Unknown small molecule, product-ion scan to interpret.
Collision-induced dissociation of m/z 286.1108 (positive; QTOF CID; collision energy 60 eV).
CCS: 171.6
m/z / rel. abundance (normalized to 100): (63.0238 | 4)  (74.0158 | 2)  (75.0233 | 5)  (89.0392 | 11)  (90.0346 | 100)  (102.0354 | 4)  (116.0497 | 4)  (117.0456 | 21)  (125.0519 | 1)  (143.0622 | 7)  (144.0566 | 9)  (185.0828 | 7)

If [M+H]+ is correct, the neutral compound is 286.1108 - 1.0073 = 285.1035 Da.
Accurate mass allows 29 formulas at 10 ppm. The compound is C14H12FN5O (+3.3 ppm, 11 rings plus double bonds).
Annotated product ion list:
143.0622 C6H8FN2O+, loss of C8H5N3
75.0233 C6H3+, loss of C8H10FN5O
Cleavage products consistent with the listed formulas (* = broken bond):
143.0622 *Oc1nc(C)nc(C)c1F
75.0233 *c1ccc(*)cc1
Everything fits 5-fluoro-2,4-dimethyl-6-[4-(1H-1,2,4-triazol-1-yl)phenoxy]pyrimidine, C14H12FN5O, SMILES Cc1nc(C)c(F)c(Oc2ccc(-n3cncn3)cc2)n1.
